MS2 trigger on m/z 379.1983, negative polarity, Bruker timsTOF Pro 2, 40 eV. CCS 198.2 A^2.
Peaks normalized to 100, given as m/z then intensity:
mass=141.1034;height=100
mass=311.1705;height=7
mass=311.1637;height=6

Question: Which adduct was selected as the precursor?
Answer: [M+HCOO]-
Question: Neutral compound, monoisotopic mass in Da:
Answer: 334.2005
Question: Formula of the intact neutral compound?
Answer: C17H26N4O3
Question: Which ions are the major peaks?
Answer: 141.1034 C7H13N2O-
Question: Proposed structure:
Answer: CNC(=O)C1CCN(C(=O)NCc2ccc(OC(C)C)nc2)CC1
